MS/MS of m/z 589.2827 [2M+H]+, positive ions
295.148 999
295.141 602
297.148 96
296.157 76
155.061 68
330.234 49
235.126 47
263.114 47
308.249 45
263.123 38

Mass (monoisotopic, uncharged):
294.1380
Neutral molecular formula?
C15H19FN2O3
Structure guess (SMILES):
C1CCCC(C(=O)OC)(N(C)C(=O)c2ccncc2F)C1
Instrument:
Bruker timsTOF Pro 2
CE:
40 eV
CCS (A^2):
249.6
